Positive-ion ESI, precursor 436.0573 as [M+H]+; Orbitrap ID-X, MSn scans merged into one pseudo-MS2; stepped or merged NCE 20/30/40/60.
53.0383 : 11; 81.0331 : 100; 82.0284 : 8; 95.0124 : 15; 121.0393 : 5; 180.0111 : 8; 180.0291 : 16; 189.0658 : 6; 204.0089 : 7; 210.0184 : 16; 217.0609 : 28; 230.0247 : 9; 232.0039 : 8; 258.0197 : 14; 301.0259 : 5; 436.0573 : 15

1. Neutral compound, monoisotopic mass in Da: 435.0501
2. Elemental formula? C19H12F3N3O4S
3. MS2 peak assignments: 232.0039 C9H5F3NOS+; 217.0609 C11H9N2O3+; 210.0184 C10H6F2NS+
4. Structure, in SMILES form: O=C(c1cc(-c2ccco2)on1)N1CC(Oc2nc3c(C(F)(F)F)cccc3s2)C1
